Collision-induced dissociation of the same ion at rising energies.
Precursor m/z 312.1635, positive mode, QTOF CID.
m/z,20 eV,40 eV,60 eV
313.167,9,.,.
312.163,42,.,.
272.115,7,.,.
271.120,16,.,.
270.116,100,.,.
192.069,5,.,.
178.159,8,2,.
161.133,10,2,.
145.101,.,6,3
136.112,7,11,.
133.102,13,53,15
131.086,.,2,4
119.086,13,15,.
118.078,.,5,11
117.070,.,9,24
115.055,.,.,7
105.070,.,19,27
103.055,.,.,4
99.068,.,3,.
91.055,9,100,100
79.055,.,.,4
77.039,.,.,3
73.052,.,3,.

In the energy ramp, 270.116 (C13H20NO3S+) starts as the base peak and 91.055 (C7H7+) ends as it.
ADDUCT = [M+H]+
FRAGMENTS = 270.116 C13H20NO3S+, 161.133 C12H17+, 136.112 C9H14N+, 133.102 C10H13+, 119.086 C9H11+, 118.078 C9H10+, 117.070 C9H9+, 105.070 C8H9+
FORMULA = C16H25NO3S
SMILES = C(CNC(=O)CS(=O)(=O)CC)Cc1ccc(C(C)C)cc1
